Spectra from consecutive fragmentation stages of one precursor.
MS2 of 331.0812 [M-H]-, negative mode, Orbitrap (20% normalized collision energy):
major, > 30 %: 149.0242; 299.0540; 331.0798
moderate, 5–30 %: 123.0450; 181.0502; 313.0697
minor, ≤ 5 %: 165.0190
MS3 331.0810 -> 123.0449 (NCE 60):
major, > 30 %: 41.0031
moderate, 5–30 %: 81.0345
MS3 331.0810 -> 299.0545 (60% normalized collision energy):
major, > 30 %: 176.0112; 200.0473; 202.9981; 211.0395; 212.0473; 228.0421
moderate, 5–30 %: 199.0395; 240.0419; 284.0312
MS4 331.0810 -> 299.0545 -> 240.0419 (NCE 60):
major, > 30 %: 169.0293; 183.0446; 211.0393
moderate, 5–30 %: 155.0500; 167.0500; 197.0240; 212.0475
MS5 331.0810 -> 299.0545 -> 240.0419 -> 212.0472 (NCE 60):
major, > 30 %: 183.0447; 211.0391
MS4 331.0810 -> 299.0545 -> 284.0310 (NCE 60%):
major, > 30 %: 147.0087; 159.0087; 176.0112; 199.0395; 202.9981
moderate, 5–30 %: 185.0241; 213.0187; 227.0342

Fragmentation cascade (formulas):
C17H15O7- -(C10H8O5)-> C7H7O2-
C17H15O7- -(CH4O)-> C16H11O6- -(C2H3O2)-> C14H8O4- -(CO)-> C13H8O3-
C17H15O7- -(CH4O)-> C16H11O6- -(CH3)-> C15H8O6-
{"formula": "C17H16O7", "class": "Benzenoids > Benzene and substituted derivatives > Benzophenones", "smiles": "COC(=O)c1cc(OC)cc(O)c1C(=O)c1c(O)cc(C)cc1O", "name": "Isosulochrin", "main_family": "Amphisphaeriaceae"}
